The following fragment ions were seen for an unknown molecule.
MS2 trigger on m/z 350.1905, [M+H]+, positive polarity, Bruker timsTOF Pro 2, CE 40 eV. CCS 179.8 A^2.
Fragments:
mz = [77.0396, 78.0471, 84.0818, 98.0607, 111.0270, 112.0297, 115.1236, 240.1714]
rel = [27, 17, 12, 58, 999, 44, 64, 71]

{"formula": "C18H27N3O2S", "smiles": "Cc1ccc(CN2CCC(CN(C)C(=O)C3CCCC(=O)N3)C2)s1"}
